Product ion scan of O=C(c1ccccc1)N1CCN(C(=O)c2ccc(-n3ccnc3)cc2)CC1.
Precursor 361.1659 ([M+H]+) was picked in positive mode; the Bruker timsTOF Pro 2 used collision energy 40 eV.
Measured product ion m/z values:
strong (>30%): 361.1660 [C21H21N4O2+] 171.0556 [C10H7N2O+] 105.0338 [C7H5O+]
medium (5-30%): 189.0665 [C10H9N2O2+] 144.0680 [C9H8N2+] 143.0607 [C9H7N2+] 77.0386 [C6H5+]
weak (<5%): 214.0982 [C12H12N3O+] 173.0706 [C10H9N2O+] 158.0834 [C10H10N2+]
